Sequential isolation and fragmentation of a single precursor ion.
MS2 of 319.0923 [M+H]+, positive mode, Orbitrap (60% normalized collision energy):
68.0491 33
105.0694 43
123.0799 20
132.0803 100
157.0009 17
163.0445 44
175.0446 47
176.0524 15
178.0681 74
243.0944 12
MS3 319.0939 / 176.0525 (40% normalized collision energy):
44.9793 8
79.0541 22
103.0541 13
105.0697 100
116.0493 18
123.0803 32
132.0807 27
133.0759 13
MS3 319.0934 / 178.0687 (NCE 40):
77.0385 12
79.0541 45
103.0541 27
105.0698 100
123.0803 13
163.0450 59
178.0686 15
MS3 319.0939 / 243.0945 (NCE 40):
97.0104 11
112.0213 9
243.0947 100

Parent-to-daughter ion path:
C16H19N2OS2+, minus C2H4OS gives C14H15N2S+
- Formula: C16H18N2OS2
- 2D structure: S1c2c(nc(SC)n(-c3cc(C)cc(C)c3)c2=O)CC1C
